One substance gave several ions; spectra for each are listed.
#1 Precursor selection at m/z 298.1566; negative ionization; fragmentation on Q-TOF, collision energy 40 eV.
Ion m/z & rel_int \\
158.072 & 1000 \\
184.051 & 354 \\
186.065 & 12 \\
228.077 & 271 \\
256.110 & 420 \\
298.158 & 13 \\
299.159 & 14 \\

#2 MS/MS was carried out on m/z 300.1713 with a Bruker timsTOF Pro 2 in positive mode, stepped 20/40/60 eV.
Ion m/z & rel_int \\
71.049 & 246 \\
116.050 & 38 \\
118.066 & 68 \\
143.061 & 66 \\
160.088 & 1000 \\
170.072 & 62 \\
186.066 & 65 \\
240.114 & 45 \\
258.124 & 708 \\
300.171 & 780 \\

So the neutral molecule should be 299.1639 from 298.1566 as [M-H]-, 299.1640 from 300.1713 as [M+H]+.
FORMULA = C17H21N3O2
FRAGMENTS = from the [M+H]+ precursor, 258.124 C14H16N3O2+, 186.066 C10H8N3O+, 160.088 C9H10N3+, 143.061 C9H7N2+, 71.049 C4H7O+
SMILES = CC(C)n1nc(-c2ccccc2)cc1NC(=O)C1CCCO1
